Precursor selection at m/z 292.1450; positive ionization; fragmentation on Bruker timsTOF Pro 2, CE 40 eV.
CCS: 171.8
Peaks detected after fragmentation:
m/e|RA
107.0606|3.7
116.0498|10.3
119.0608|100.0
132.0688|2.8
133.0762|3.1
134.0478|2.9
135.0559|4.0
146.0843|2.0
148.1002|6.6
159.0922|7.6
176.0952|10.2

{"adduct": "[M+H]+", "formula": "C18H17N3O", "smiles": "c12ccccc1NC(=O)C(C)CN2Cc1cccc(C#N)c1"}
